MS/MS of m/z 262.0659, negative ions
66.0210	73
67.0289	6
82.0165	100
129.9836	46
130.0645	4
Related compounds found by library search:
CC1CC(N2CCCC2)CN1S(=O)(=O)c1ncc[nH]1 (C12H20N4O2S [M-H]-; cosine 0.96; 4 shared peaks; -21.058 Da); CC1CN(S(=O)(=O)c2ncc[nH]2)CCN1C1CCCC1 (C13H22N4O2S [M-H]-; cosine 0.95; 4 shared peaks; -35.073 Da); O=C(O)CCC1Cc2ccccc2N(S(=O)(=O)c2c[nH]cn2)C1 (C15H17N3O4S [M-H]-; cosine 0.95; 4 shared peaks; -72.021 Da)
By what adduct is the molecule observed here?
[M-H]-
Neutral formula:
C12H13N3O2S
Which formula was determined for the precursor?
C12H12N3O2S-
MS2 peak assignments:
130.0645 C9H8N-, 129.9836 C3H2N2O2S-, 67.0289 C3H3N2-, 66.0210 C3H2N2-
Precursor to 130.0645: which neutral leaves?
C3H4N2O2S
Substance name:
4-methyl-1-(1H-pyrazole-4-sulfonyl)-2,3-dihydro-1H-indole
SMILES:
Cc1cccc2c1CCN2S(=O)(=O)c1cn[nH]c1
Which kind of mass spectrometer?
Bruker timsTOF Pro 2
Collision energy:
60 eV
Collision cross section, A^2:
156.2
